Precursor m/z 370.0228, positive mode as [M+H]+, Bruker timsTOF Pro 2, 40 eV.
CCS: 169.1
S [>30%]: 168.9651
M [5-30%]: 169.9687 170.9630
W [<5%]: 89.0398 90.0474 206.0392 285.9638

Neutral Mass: 369.0147
Precursor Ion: C14H17BrN3O2S+
Fragments: 168.9651 C7H6Br+, 90.0474 C7H6+
Formula: C14H16BrN3O2S
Rdbe: 8
Groups: thioether; benzene ring; aryl bromide
Smiles: O=c1[nH]nc(SCc2ccccc2Br)n1CC1CCCO1
